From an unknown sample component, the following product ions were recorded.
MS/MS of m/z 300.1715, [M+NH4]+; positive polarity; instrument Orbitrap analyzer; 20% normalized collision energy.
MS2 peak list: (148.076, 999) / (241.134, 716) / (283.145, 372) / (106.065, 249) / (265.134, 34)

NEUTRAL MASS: 282.1368
PRECURSOR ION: C17H22N3O2+
FRAGMENTS: 283.145 C17H19N2O2+, 265.134 C17H17N2O+, 241.134 C15H17N2O+, 148.076 C9H10NO+, 106.065 C7H8N+
NEUTRAL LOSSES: H3N (ammonia from the adduct) to 283.145
FORMULA: C17H18N2O2
RDBE: 10
CLASS: Diphenylmethanes
GROUPS: amide, benzene ring
SMILES: CC(=O)Nc1ccc(Cc2ccc(NC(C)=O)cc2)cc1
NAME: 4',4''-Methylenebis(acetanilide)
